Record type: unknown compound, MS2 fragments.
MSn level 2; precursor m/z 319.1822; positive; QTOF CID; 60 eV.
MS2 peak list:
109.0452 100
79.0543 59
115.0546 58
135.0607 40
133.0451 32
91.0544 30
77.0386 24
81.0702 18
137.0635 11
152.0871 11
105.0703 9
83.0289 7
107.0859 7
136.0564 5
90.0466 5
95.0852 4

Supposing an [M+H]+ ion, M works out to 319.1822 - 1.0073 = 318.1749 Da.
Within 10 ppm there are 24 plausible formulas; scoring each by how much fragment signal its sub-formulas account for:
C11H23FN8S -0.4 ppm, 79%
C18H23FN2O2 +1.8 ppm, 100%
C16H22F4N2 +9.5 ppm, 79%
C13H21F3N6 -9.6 ppm, 79%
With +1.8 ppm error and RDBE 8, C18H23FN2O2 fits the fragments better than the alternatives.
Working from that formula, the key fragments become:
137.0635 C8H8FN+, loss of C10H16NO2
135.0607 C9H8F+, loss of C9H16N2O2
133.0451 C9H6F+, loss of C9H18N2O2
115.0546 C9H7+, loss of C9H17FN2O2
109.0452 C7H6F+, loss of C11H18N2O2; fluorobenzyl
91.0544 C7H7+, loss of C11H17FN2O2; benzyl/tropylium
81.0702 C6H9+, loss of C12H15FN2O2
79.0543 C6H7+, loss of C12H17FN2O2
77.0386 C6H5+, loss of C12H19FN2O2; phenyl
Fragmentation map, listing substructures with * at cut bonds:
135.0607 *C1CC1c1cccc(F)c1
133.0451 *C1CC1c1cccc(F)c1
115.0546 *c1cccc(C2CC2*)c1
109.0452 *C(*)c1cccc(F)c1
What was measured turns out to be O=C(NC1CC1c1cccc(F)c1)NC1CCCC2OCCC12, i.e. C18H23FN2O2.
Without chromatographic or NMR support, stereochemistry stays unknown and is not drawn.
